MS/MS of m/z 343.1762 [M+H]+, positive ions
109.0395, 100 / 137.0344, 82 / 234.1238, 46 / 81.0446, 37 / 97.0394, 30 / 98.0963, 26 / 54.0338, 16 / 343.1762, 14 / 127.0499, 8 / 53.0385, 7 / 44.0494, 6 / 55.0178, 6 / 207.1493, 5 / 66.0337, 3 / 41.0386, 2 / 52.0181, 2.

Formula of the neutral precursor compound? C18H22N4O3
Product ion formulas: 234.1238 C12H16N3O2+, 137.0344 C6H5N2O2+, 109.0395 C5H5N2O+
Anyone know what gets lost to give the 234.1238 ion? C6H7NO
Structure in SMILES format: Cc1cccc(OCC2CCCN(C(=O)Cn3ncccc3=O)C2)n1
MS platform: Orbitrap ID-X, MSn scans merged into one pseudo-MS2
Which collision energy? stepped or merged NCE 20/30/40/60
